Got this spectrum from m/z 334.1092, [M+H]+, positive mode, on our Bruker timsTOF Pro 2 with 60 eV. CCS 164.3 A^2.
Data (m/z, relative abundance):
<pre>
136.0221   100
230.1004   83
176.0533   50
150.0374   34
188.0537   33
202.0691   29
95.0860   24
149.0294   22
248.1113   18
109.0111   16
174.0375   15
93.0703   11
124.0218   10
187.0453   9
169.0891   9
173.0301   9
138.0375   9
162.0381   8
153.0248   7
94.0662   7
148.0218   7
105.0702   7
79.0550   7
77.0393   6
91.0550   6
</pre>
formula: C15H18F3NO2S
groups: alcohol, aniline nitrogen, benzene ring, pyrrolidine, trifluoromethyl
smiles: O=S(c1ccccc1N1CC2CCC(O)CC2C1)C(F)(F)F
name: rac-(3aR,5R,7aS)-2-(2-trifluoromethanesulfinylphenyl)-octahydro-1H-isoindol-5-ol
